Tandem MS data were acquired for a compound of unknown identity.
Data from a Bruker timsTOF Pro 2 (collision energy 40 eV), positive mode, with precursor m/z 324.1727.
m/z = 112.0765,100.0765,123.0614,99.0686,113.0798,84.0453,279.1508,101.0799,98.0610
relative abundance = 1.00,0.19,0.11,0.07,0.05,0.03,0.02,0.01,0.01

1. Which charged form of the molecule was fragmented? [M+H]+
2. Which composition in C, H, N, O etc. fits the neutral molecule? C16H22FN3O3
3. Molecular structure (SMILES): Cc1ccc(CNC(=O)CN2CCOC(C)C2C(N)=O)cc1F
